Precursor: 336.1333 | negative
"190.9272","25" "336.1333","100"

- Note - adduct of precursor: [M+Cl]-
- Which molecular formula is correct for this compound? C14H19N7O
- Composition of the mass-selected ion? C14H19ClN7O-
- Instrument: Orbitrap ID-X
- Which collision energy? NCE 15/20/60 merged
